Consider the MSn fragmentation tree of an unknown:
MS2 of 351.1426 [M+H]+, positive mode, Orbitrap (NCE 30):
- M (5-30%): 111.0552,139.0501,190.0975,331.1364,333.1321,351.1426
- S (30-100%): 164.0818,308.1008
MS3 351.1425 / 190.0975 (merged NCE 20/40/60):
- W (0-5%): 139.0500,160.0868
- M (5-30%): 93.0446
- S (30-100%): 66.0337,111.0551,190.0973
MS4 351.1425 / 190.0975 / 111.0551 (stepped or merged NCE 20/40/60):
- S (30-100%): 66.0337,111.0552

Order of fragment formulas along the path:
C17H18F3N4O+, minus C7H6F3N gives C10H12N3O+, minus C5H5N gives C5H7N2O+
Question: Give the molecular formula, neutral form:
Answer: C17H17F3N4O
Question: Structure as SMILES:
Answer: Cc1cncc(C(=O)N2CCN(c3cccc(C(F)(F)F)c3)CC2)n1
